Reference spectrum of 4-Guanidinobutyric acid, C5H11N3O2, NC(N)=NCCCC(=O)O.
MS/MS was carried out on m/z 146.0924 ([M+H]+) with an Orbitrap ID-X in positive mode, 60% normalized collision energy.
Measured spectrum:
#Product m/z | Abund | Annotation
45.0334 | 100 | C2H5O+
43.0178 | 79 | C2H3O+
86.0598 | 62 | C4H8NO+
69.0333 | 38 | C4H5O+
43.0290 | 26 | CH3N2+
87.0438 | 21 | C4H7O2+
41.0385 | 14 | C3H5+
60.0554 | 12 | CH6N3+
56.0493 | 11 | C3H6N+
72.0805 | 10 | C4H10N+
44.0130 | 9 | 
84.0806 | 4 | 
42.0338 | 4 | C2H4N+
68.0493 | 3 | C4H6N+
83.0602 | 2 | C4H7N2+
